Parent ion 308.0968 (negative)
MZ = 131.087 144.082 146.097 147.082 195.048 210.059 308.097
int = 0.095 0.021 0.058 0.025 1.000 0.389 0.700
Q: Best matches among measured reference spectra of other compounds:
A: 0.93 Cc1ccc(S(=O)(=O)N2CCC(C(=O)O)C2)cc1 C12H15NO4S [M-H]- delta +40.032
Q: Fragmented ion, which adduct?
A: [M-H]-
Q: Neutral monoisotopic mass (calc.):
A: 309.1035
Q: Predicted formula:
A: C15H19NO4S
Q: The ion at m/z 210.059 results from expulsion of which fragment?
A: C5H6O2
Q: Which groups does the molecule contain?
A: carboxylic acid; sulfonamide; benzene ring
Q: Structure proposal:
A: C=CCC(NS(=O)(=O)c1ccc2c(c1)CCCC2)C(=O)O
Q: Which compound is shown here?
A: 2-(5,6,7,8-tetrahydronaphthalene-2-sulfonamido)pent-4-enoic acid
Q: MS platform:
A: Bruker timsTOF Pro 2
Q: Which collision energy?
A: 20/40/60 eV combined
Q: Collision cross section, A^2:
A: 173.9
